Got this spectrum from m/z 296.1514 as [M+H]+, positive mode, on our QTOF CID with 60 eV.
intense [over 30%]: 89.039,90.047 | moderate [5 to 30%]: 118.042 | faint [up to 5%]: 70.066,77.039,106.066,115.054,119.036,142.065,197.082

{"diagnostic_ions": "77.039 = phenyl", "formula": "C16H17N5O", "smiles": "N#Cc1cnn(C(=O)c2ccc(CN3CCCC3)cc2)c1N"}
